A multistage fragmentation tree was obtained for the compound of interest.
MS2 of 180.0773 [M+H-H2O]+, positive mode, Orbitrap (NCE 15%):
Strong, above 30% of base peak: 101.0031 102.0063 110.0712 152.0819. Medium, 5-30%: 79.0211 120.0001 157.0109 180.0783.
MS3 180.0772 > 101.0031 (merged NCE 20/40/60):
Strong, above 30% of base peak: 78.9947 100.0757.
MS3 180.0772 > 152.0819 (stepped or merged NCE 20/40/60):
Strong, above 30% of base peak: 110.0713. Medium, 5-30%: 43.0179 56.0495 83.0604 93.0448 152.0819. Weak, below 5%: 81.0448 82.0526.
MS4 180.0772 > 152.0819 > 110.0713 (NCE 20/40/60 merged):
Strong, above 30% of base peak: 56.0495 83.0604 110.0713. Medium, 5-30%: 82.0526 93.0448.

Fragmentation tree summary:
C8H10N3O2+ -(CO)-> C7H10N3O+ -(C2H2O)-> C5H8N3+
{"formula": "C8H11N3O3", "class": "Carboxylic acids and derivatives / Amino acids, peptides, and analogues", "name": "N-Acetyl-L-histidine", "smiles": "CC(=O)NC(Cc1cnc[nH]1)C(=O)O", "reported_from": "Caenorhabditis elegans"}
